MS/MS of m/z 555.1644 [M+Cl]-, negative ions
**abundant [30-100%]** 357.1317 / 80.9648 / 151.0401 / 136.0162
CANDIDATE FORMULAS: C26H32O11 (+1.0 ppm), C25H36ClF2O5P (-1.3 ppm), C19H34F6O7S (+4.0 ppm); 207 CHNOPSFCl formulas within 5 ppm
FORMULA: C26H32O11
PRECURSOR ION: C26H32ClO11-
CLASS: Lignan glycosides
NP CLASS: Shikimates and Phenylpropanoids / Lignans
SMILES: c1c(C2OCC3C(c4ccc(O)c(OC)c4)OCC23)ccc(OC2OC(CO)C(O)C(O)C2O)c1OC
NAME: Symplocosin
REPORTED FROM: Cistanche tubulosa, Cistanche phelypaea and 14 more
INSTRUMENT: Orbitrap ID-X
COLLISION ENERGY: stepped or merged NCE 20/30/60
